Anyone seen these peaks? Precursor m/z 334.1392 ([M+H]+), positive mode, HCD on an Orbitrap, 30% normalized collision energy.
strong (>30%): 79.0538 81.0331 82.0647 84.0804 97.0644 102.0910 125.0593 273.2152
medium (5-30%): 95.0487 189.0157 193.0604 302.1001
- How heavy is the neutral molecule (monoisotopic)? 333.1325
- Looking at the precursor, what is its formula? C16H20N3O5+
- Fragmentation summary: 97.0644 C6H9O+; 82.0647 C5H8N+; 79.0538 C6H7+
- Ion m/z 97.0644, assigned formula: C6H9O+
- Precursor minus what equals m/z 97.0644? C10H11N3O4
- Characteristic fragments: 84.0804 = tetrahydropyridinium (piperidine type)
- Elemental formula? C16H19N3O5
- Degrees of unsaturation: 9
- Functional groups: amide; piperidine; pyrrolidine
- Give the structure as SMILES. O=C(NC1C2CN(C(=O)c3coc(=O)[nH]3)CC21)C1CC2CCC1O2
